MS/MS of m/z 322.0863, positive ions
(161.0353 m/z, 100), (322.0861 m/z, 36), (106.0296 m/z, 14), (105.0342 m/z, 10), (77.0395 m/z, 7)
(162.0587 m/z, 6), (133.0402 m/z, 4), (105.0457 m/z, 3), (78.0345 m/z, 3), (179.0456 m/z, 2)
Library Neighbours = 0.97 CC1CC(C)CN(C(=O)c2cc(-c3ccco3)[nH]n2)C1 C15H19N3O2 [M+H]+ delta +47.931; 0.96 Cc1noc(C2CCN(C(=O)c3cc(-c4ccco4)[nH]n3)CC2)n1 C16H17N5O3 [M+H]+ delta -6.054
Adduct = [M+H]+
Formula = C14H15N3O4S
Smiles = O=C(c1cc(-c2ccco2)[nH]n1)N1CC2CCS(=O)(=O)C2C1
Instrument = Bruker timsTOF Pro 2
Collision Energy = 20/40/60 eV combined
Ccs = 245.6
